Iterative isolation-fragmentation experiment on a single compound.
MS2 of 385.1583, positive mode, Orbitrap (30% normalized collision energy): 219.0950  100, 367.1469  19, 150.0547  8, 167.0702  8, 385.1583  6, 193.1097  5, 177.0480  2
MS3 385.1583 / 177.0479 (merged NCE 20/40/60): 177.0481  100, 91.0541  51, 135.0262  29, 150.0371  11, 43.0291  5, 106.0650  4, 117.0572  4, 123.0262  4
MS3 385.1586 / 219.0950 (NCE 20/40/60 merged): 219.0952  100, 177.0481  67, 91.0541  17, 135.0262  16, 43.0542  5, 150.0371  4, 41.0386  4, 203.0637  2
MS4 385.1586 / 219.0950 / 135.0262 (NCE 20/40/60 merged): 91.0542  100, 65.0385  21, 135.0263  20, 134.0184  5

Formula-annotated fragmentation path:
C21H25N2O3S+, minus C12H16O3 gives C9H9N2S+
C21H25N2O3S+, minus C9H10O3 gives C12H15N2S+
- Adduct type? [M+H]+
- Formula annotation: C21H24N2O3S
- What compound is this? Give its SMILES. c1(-c2ccc(C(C)C)cc2)csc(NC(=O)C2C3CCC(C3)C2C(=O)O)n1
